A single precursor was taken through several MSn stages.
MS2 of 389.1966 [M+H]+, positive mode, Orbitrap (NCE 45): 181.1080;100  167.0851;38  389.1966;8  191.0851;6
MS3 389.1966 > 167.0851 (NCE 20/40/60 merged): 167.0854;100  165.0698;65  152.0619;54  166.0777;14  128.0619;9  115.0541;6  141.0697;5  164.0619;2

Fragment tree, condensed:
C23H25N4O2+ -(C10H14N4O2)-> C13H11+
FORMULA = C23H24N4O2
SMILES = O=C(CC(c1ccccc1)c1ccccc1)Nc1cc(N2CCOCC2)ncn1
